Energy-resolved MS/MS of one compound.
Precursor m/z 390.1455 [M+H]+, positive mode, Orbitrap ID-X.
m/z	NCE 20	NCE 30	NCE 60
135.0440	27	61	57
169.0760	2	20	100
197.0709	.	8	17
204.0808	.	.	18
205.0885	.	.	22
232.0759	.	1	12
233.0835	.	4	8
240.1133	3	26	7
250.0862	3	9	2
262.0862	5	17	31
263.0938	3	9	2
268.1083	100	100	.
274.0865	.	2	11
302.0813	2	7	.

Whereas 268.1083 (C15H14N3O2+) is the most intense fragment under gentle conditions, 169.0760 (C11H9N2+) prevails under harsh ones.
- Label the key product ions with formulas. 274.0865 C18H12NO2+, 268.1083 C15H14N3O2+, 262.0862 C17H12NO2+, 240.1133 C14H14N3O+, 232.0759 C16H10NO+, 205.0885 C15H11N+, 204.0808 C15H10N+, 197.0709 C12H9N2O+
- Give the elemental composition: C22H19N3O4
- In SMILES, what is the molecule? c12cc(C3c4[nH]c5ccccc5c4CC4C(=O)N(C)CC(=O)N43)ccc1OCO2
- Which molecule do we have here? Tadalafil
